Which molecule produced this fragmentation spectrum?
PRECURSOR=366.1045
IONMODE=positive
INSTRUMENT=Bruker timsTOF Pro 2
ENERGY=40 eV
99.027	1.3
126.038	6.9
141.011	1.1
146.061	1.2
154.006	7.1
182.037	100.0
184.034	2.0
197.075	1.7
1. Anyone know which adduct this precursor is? [M+H]+
2. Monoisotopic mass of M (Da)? 365.0965
3. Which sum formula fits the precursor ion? C17H21ClN3O2S+
4. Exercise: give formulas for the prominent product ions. 182.037 C9H9ClNO+; 154.006 C7H5ClNO+; 126.038 C6H8NS+
5. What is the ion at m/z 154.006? C7H5ClNO+
6. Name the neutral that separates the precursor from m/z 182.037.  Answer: C8H12N2OS
7. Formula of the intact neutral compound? C17H20ClN3O2S
8. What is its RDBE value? 9
9. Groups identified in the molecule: amide, aniline nitrogen, benzene ring, thiazole, aryl chloride
10. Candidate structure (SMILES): CCc1cnc(CN(C)C(=O)CN2CCOc3ccc(Cl)cc32)s1
11. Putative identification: 2-(6-chloro-3,4-dihydro-2H-1,4-benzoxazin-4-yl)-N-[(5-ethyl-1,3-thiazol-2-yl)methyl]-N-methylacetamide
